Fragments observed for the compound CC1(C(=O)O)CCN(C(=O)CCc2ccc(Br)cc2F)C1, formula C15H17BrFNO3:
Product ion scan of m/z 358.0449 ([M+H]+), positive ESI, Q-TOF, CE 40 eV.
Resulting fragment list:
82.0655  3
84.0814  100
112.0766  70
122.0535  28
130.0872  51
186.9563  90
200.9718  87
312.0392  3
CCS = 172.1
